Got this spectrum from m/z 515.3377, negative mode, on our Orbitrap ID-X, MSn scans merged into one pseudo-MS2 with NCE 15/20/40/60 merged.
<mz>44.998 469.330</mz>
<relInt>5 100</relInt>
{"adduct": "[M+HCOO]-", "candidate_formulas": "C30H46O4 (-0.2 ppm), C23H46N6O2S (-1.7 ppm), C20H48Cl2N8 (+3.4 ppm); 24 CHNOPSFCl formulas within 5 ppm", "formula": "C30H46O4", "fragments": "469.330 C30H45O4-; 44.998 CHO2-", "np_class": "Terpenoids > Triterpenoids > Lupane triterpenoids", "smiles": "C=C(C)C1CCC2(C(=O)O)CCC3(C)C(CCC4C5(C)CCC(=O)C(C)(C)C5C(O)CC43C)C12", "name": "Lup-20(29)-en-28-oic acid, 6-hydroxy-3-oxo-, (5xi,9xi,18xi)-", "main_family": "Adoxaceae"}
